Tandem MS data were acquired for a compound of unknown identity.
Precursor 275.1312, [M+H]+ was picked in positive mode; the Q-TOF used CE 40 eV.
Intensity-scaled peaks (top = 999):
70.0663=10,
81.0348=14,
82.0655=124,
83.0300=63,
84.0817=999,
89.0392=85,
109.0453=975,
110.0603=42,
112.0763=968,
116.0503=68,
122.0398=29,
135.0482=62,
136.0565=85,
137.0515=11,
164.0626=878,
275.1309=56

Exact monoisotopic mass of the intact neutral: 274.1230
Parent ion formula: C14H16FN4O+
Assign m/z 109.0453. C7H6F+
Anyone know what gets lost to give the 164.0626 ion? C6H9NO
What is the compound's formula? C14H15FN4O
What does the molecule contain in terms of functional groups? lactam; benzene ring; aryl fluoride
Inferred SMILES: CN1CCCC(n2cc(-c3ccccc3F)nn2)C1=O
